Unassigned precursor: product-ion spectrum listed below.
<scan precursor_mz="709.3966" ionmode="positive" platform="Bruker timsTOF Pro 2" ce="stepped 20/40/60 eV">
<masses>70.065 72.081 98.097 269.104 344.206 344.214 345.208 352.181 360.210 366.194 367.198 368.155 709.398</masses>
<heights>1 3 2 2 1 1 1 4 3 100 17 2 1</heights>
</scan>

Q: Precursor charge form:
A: [2M+Na]+
Q: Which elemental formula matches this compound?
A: C15H29N5O2S
Q: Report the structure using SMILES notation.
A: Cc1nc(S(=O)(=O)N(CCN(C)C)C2CCN(C)CC2)cn1C
